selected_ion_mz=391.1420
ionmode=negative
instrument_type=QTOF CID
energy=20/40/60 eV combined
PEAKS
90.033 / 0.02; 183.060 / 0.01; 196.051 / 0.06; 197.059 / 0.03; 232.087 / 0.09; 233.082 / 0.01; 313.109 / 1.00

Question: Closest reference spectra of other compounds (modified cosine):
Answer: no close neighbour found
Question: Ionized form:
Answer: [M+HCOO]-
Question: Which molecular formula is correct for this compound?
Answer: C20H18N4O2
Question: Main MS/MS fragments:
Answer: 313.109 C19H13N4O-, 196.051 C11H6N3O-
Question: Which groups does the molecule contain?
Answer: amide, methoxy, nitrile, benzene ring, pyrazole
Question: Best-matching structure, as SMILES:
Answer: N#Cc1cccc(CNC(=O)c2cn(C)nc2-c2ccccc2OC)c1
